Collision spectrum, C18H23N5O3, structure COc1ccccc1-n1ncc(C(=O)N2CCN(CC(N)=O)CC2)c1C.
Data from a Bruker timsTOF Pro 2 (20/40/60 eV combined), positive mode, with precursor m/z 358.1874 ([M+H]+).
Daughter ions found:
strong (>30%): 215.0831
medium (5-30%): 172.0641 200.0591
weak (<5%): 143.0614 144.0674 183.0564 358.1886
Ion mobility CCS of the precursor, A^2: 196.1
